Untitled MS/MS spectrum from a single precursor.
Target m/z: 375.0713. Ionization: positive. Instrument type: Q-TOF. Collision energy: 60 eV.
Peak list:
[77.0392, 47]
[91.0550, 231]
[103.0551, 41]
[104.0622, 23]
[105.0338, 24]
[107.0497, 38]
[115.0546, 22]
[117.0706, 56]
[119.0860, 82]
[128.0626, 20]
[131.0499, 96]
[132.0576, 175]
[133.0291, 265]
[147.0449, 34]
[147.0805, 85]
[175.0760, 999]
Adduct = [M+H]+
Formula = C18H19BrN2O2
Smiles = CC(NC(=O)c1ccc2c(c1)C(C)(C)CO2)c1ccc(Br)cn1
